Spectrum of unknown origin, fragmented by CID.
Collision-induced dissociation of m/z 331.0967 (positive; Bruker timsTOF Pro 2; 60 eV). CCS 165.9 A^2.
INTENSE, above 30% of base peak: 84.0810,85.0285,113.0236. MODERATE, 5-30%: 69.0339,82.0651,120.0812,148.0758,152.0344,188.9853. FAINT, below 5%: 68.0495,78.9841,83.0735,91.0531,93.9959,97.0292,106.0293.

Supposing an [M+H]+ ion, M works out to 331.0967 - 1.0073 = 330.0894 Da.
Neutral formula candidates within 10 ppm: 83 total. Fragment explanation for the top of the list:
C14H14N6O2S -1.4 ppm, 100%
C11H12F2N6O4 +1.9 ppm, 100%
C9H14F4N6OS +2.5 ppm, 100%
C13H18N2O6S +2.6 ppm, 100%
C15H15N4O3P +3.8 ppm, 100%
Fragments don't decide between C13H18N2O6S and C14H14N6O2S here. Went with C13H18N2O6S (+2.6 ppm, RDBE 6).
Reading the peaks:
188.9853 C6H5O5S+, loss of C7H14N2O
113.0236 C5H5O3+, loss of C8H14N2O3S
85.0285 C4H5O2+, loss of C9H14N2O4S
84.0810 C5H10N+, loss of C8H9NO6S; tetrahydropyridinium (piperidine type)
69.0339 C4H5O+, loss of C9H14N2O5S
Substructures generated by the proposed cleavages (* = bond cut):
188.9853 *S(=O)(=O)c1ccc(C(=O)OC)o1
113.0236 *OC(=O)c1ccc(*)o1
84.0810 *C1CCCCN1*
Taken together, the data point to methyl 5-{[2-(methylcarbamoyl)piperidin-1-yl]sulfonyl}furan-2-carboxylate (C13H18N2O6S; CNC(=O)C1CCCCN1S(=O)(=O)c1ccc(C(=O)OC)o1).
